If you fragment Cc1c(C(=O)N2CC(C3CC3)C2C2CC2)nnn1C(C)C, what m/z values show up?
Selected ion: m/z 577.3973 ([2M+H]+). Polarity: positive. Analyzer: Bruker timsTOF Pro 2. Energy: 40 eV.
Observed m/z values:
79.055:5[C6H7+] 93.070:4[C7H9+] 121.102:7[C9H13+] 152.082:37[C7H10N3O+] 169.109:3[C7H13N4O+] 181.109:100[C8H13N4O+] 289.203:27[C16H25N4O+]
Ion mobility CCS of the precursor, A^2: 238.0
